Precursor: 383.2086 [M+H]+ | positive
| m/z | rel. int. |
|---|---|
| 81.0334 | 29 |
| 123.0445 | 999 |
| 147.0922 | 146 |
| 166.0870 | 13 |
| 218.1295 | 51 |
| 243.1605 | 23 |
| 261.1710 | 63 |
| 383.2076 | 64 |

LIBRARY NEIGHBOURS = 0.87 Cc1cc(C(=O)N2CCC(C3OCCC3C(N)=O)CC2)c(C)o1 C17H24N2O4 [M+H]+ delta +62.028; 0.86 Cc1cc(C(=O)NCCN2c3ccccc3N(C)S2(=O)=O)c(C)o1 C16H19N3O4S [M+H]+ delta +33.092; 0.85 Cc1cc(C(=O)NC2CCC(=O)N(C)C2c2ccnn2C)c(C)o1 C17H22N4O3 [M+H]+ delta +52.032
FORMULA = C21H26N4O3
GROUPS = amide; pyridine; piperazine; pyrrolidine; furan
SMILES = n1ccc(N2CCCC2)cc1C(=O)N1CCN(C(=O)c2cc(C)oc2C)CC1
INSTRUMENT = Bruker timsTOF Pro 2
COLLISION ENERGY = 40 eV
CCS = 196.1
